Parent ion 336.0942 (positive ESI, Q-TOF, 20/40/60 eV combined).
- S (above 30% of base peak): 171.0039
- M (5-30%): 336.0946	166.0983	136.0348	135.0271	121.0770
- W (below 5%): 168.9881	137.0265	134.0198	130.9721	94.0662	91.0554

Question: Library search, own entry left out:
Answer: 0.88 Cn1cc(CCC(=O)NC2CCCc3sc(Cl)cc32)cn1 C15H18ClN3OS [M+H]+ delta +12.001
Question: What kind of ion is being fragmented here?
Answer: [M+H]+
Question: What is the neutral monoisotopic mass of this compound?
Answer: 335.0859
Question: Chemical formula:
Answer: C16H18ClN3OS
Question: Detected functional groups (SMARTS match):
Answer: amide; thiophene; pyrazole; aryl chloride
Question: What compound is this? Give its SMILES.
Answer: O=C(NC1CCCc2sc(Cl)cc21)C1CCc2[nH]ncc2C1
